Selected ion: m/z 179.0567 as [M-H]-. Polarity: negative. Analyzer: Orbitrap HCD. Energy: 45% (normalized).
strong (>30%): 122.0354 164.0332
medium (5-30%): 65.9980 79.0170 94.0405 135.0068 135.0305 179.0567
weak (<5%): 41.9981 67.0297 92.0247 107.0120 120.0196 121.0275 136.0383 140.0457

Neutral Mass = 180.0647
Precursor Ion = C7H7N4O2-
Neutral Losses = CH3 (a methyl radical) to 164.0332
Formula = C7H8N4O2
Smiles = Cn1c(=O)c2[nH]cnc2n(C)c1=O
Name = theophylline
Reported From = Paullinia cupana, Ilex paraguariensis, Theobroma cacao, Camellia sinensis, among others
